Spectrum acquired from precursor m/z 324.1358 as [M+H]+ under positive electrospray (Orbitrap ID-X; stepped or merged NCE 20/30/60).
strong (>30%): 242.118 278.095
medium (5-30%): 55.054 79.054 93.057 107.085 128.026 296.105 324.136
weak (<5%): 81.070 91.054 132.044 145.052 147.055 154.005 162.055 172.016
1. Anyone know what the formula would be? C17H22ClNO3
2. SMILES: CCOC(=O)c1ccc(Cl)c(NC(=O)CCC2CCCC2)c1
